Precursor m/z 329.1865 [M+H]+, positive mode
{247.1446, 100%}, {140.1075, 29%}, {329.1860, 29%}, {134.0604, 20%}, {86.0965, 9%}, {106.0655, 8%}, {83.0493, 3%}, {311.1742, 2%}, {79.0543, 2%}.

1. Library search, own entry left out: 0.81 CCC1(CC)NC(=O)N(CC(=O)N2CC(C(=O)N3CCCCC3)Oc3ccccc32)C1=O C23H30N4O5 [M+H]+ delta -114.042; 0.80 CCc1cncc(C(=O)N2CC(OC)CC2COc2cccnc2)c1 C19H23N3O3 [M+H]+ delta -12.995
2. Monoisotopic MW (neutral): 328.1787
3. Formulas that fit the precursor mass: C19H24N2O3 (+1.6 ppm), C9H22F2N8O3 (+2.8 ppm), C13H25N6O2P (+4.8 ppm), C19H27ClF2 (+7.0 ppm); 37 CHNOPSFCl formulas within 10 ppm
4. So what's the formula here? C19H24N2O3
5. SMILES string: C(=O)(C1CCC1)N1CC(C(=O)N2CCCCC2)Oc2ccccc21
6. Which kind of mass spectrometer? Bruker timsTOF Pro 2
7. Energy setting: 20/40/60 eV combined
8. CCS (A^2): 176.1
